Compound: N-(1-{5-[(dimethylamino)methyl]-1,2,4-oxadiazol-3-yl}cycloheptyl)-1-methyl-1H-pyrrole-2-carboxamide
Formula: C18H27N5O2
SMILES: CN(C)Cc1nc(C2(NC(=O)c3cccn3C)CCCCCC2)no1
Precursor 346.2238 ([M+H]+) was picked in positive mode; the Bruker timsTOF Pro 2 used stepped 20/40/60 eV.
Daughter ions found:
80.049/81 C5H6N+
82.065/69 C5H8N+
108.045/999 C6H6NO+
125.071/60 C6H9N2O+
219.150/220 C13H19N2O+
222.162/73 C12H20N3O+
346.225/62 C18H28N5O2+
CCS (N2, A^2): 184.3
